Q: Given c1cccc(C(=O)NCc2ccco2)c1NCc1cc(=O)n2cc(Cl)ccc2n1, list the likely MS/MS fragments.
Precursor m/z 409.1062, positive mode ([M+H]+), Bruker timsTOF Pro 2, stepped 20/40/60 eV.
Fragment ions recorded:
111.995;6
120.045;23
165.022;26
193.017;35
256.063;6
266.048;8
268.055;6
294.043;8
312.054;100
409.107;21
Collision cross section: 195.2
